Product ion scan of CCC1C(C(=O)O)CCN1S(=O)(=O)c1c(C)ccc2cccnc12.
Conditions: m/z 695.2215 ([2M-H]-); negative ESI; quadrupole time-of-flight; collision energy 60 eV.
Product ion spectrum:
96.0824 (I=7)
142.0660 (I=5)
157.0772 (I=3)
192.0123 (I=4)
206.0284 (I=20)
239.1554 (I=7)
303.1172 (I=100)
347.1073 (I=2)
CCS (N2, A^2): 242.3
